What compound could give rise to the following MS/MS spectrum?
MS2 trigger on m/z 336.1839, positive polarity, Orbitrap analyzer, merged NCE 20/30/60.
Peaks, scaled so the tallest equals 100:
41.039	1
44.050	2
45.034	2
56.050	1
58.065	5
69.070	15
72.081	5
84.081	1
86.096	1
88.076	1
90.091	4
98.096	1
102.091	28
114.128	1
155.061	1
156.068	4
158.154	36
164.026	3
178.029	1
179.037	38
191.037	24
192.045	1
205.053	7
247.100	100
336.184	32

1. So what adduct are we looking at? [M+H]+
2. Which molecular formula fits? C18H26ClN3O
3. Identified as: Hydroxychloroquine
4. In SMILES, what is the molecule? CCN(CCO)CCCC(C)Nc1ccnc2cc(Cl)ccc12
